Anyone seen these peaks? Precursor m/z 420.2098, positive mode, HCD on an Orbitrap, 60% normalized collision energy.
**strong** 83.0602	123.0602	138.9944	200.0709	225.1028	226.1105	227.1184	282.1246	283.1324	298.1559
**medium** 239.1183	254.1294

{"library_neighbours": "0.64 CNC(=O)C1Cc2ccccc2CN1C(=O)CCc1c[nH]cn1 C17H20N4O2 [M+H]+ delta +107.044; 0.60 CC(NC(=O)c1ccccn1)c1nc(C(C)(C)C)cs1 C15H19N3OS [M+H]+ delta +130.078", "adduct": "[M+H]+", "candidate_formulas": "C19H31ClF5NO (+2.6 ppm), C25H26FN3O2 (+3.9 ppm), C20H24F3N7 (-4.8 ppm); 53 CHNOPSFCl formulas within 5 ppm", "formula": "C25H26FN3O2", "fragments": "298.1559 C17H20N3O2+; 283.1324 C16H17N3O2+; 282.1246 C16H16N3O2+; 227.1184 C14H15N2O+; 226.1105 C14H14N2O+; 225.1028 C14H13N2O+; 123.0602 C8H8F+; 83.0602 C4H7N2+", "class": "Azoles / Imidazoles", "smiles": "COc1cc(C=C2CCCN(C(C)c3ccc(F)cc3)C2=O)ccc1-n1cnc(C)c1"}
